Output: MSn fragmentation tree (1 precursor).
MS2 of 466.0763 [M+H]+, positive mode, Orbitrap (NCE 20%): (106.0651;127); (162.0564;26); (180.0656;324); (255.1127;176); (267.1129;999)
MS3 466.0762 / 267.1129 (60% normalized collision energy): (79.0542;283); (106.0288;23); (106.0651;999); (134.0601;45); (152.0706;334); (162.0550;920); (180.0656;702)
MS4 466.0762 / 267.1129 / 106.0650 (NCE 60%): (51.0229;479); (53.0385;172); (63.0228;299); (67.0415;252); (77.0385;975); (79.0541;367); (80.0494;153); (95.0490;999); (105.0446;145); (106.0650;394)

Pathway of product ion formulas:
C23H21BrN3O3+, minus C7H6BrNO gives C16H15N2O2+, minus C9H7NO2 gives C7H8N+
formula	C23H20BrN3O3
smiles	O=C(NCc1ccc(NC(=O)c2cc3c([nH]c2=O)CCC3)cc1)c1ccc(Br)cc1
